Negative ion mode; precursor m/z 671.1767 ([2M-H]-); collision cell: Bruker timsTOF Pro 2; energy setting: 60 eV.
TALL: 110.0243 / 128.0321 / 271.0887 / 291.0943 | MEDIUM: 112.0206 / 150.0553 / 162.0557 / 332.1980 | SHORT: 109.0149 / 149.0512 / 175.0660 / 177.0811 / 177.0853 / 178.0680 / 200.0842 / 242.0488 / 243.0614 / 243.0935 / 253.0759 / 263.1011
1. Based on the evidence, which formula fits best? C16H14F2N2O4
2. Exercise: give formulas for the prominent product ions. 271.0887 C15H12FN2O2-; 162.0557 C9H8NO2-; 150.0553 C8H8NO2-; 128.0321 C6H4F2N-; 110.0243 C5H4NO2-
3. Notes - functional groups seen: carboxylic acid, amide, aniline nitrogen, benzene ring, pyrrolidine, furan, aryl fluoride
4. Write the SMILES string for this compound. O=C(O)c1ccc(C(=O)NC2CCN(c3c(F)cccc3F)C2)o1
